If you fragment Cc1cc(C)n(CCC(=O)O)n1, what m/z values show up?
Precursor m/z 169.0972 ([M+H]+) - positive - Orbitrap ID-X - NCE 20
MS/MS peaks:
97.0760  100
169.0972  52
151.0866  42
55.0178  7
73.0283  4
109.0760  3
